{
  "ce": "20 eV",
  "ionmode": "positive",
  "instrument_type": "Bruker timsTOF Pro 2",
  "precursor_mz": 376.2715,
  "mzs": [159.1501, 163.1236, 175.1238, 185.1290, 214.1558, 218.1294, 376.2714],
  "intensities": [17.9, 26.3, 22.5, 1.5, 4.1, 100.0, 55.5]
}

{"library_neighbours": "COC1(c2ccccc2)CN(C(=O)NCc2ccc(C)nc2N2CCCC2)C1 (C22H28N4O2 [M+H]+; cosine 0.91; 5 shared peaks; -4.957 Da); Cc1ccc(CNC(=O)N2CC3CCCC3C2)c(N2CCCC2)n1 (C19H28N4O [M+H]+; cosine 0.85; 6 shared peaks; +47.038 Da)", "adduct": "[M+H]+", "formula": "C20H33N5O2", "fragments": "218.1294 C12H16N3O+; 175.1238 C11H15N2+; 163.1236 C10H15N2+", "smiles": "Cc1ccc(CNC(=O)N2CCN(CCO)C(C)(C)C2)c(N2CCCC2)n1"}
